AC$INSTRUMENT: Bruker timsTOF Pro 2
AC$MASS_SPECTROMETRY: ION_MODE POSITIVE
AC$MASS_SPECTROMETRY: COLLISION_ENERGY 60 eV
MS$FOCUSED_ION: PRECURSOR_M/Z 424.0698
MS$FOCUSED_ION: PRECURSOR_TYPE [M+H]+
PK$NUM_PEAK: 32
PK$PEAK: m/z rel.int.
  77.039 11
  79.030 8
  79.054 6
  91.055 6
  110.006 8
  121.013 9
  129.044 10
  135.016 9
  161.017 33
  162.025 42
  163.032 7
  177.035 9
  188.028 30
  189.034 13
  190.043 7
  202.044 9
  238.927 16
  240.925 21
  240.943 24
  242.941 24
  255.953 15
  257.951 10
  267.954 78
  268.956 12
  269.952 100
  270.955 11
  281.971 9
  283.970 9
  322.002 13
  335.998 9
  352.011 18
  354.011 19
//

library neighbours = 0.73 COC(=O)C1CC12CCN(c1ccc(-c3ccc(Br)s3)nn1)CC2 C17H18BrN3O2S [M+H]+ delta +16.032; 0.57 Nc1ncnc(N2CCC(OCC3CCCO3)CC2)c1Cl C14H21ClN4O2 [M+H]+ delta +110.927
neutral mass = 423.0616
formula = C18H22BrN3O2S
fragments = 352.011 C14H15BrN3OS+; 267.954 C9H7BrN3S+; 255.953 C8H7BrN3S+; 240.943 C8H6BrN2S+; 238.927 C8H4BrN2S+; 188.028 C9H6N3S+; 162.025 C8H6N2S+; 161.017 C8H5N2S+
smiles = CCOC1CC(O)C12CCN(c1ccc(-c3ccc(Br)s3)nn1)CC2
